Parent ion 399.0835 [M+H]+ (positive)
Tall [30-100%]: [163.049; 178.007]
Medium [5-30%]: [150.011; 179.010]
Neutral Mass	398.0757
Candidate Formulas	C11H22Cl2F2N4O3S (+1.1 ppm), C17H14ClF3N4O2 (+1.2 ppm), C17H19FN2O4S2 (-2.0 ppm), C14H20ClF5O3S (+5.1 ppm), C21H16F2N2S2 (+9.9 ppm); 228 CHNOPSFCl formulas within 10 ppm
Formula	C17H14ClF3N4O2
Fragments	163.049 C6H6F3N2+
Smiles	Cc1onc(-c2ccccc2Cl)c1C(=O)NCc1nccn1CC(F)(F)F
Name	3-(2-chlorophenyl)-5-methyl-N-{[1-(2,2,2-trifluoroethyl)-1H-imidazol-2-yl]methyl}-1,2-oxazole-4-carboxamide
Instrument	Bruker timsTOF Pro 2
Collision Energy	40 eV
Ccs	182.1
